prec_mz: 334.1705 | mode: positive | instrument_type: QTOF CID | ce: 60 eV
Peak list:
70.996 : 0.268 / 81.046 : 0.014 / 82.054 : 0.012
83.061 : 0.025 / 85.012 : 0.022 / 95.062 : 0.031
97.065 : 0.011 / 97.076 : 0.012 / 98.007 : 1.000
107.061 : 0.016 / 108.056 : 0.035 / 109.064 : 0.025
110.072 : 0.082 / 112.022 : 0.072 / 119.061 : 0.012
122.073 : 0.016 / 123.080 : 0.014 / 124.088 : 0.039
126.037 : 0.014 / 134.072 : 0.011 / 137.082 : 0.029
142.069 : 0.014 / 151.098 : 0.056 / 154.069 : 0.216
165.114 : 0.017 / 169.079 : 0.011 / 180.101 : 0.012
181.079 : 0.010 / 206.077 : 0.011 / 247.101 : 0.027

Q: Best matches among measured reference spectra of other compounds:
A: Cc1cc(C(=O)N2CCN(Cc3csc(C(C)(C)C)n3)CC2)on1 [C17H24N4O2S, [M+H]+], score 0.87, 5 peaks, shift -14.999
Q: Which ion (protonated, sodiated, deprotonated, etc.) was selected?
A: [M+H]+
Q: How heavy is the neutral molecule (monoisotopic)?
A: 333.1623
Q: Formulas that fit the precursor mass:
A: C17H29Cl2NO (+1.8 ppm), C16H23N5OS (+2.7 ppm), C17H24N3O2P (+7.8 ppm); 34 CHNOPSFCl formulas within 10 ppm
Q: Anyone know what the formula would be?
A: C16H23N5OS
Q: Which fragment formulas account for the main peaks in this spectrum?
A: 154.069 C8H12NS+, 110.072 C5H8N3+, 98.007 C4H4NS+
Q: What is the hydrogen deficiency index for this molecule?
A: 8
Q: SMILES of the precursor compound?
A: c1(CN2CCN(c3cnn(C)c3)C(=O)C2)csc(C(C)(C)C)n1
